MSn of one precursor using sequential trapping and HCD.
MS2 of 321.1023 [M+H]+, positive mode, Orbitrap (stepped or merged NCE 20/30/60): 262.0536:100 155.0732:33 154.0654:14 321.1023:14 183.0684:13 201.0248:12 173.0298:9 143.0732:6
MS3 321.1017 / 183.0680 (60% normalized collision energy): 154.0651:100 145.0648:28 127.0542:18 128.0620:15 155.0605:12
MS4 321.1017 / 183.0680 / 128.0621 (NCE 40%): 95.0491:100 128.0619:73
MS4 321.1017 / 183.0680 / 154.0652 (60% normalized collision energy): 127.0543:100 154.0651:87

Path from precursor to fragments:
C14H17N4O3S+, minus C2H8N3O2S gives C12H9NO+, minus C2HNO gives C10H8+
C14H17N4O3S+, minus C2H8N3O2S gives C12H9NO+, minus CHO gives C11H8N+
- Based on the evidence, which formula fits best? C14H16N4O3S
- Give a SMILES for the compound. c1c(C(=O)N=C(N)N)c(C)cc(-n2cccc2)c1S(C)(=O)=O
- What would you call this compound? Eniporide
